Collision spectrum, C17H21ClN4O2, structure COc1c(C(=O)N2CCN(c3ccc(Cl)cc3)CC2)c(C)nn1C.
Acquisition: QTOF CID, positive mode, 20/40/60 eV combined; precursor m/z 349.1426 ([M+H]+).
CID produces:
132.0811 (int. 15) <C9H10N+>
138.0109 (int. 9) <C7H5ClN+>
138.0428 (int. 21)
139.0505 (int. 53) <C6H7N2O2+>
153.0662 (int. 26) <C7H9N2O2+>
211.1003 (int. 7)
223.0638 (int. 7) <C11H12ClN2O+>
349.1429 (int. 100) <C17H22ClN4O2+>
Collision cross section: 189.2
